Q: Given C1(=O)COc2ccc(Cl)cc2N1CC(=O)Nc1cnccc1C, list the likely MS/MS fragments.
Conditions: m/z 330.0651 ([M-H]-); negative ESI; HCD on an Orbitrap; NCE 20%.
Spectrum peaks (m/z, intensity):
intense (above 30% of base peak):
196.0162 221.9954 330.0642
moderate (5-30%):
44.9977 107.0609 151.9901 168.0214 179.9849 182.0007 194.0006 302.0693
faint (below 5%):
150.0108
